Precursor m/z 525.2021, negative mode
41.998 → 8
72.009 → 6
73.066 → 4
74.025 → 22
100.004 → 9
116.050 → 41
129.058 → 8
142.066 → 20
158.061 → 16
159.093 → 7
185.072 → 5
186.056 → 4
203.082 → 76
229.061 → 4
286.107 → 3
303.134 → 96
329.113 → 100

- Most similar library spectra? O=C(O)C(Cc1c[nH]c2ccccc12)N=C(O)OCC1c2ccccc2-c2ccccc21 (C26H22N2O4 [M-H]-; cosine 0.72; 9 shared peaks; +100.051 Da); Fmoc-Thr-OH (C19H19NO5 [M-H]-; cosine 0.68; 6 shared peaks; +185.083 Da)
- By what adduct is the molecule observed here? [M-H]-
- Monoisotopic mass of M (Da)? 526.2104
- Which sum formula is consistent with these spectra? C31H30N2O6
- Fragment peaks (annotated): 329.113 C17H17N2O5-; 303.134 C16H19N2O4-; 203.082 C11H11N2O2-
- Diagnostic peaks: 74.025 = glycinate; 41.998 = cyanate
- To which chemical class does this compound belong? Benzenoids / Fluorenes
- Substructures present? carboxylic acid, carbamate, benzene ring, indole
- Structure, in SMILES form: CC(C)(C)OC(=O)n1cc(CC(NC(=O)OCC2c3ccccc3-c3ccccc32)C(=O)O)c2ccccc21
- What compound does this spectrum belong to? Fmoc-D-Trp(Boc)-OH
- Which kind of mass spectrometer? Orbitrap ID-X, MSn scans merged into one pseudo-MS2
- CE: merged NCE 15/20/40/60
